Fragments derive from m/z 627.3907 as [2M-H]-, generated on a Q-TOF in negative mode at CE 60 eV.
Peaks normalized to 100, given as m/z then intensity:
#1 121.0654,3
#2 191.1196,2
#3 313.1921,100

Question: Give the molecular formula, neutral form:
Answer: C19H26N2O2
Question: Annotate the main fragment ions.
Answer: 313.1921 C19H25N2O2-, 121.0654 C8H9O-
Question: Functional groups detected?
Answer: amide; phenol; tertiary amine; benzene ring; piperazine
Question: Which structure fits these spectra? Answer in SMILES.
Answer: O=C(CC1=CCCCC1)N1CCN(Cc2cccc(O)c2)CC1
